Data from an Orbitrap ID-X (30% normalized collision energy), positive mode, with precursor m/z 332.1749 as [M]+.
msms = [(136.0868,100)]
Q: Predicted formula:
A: C19H20N6
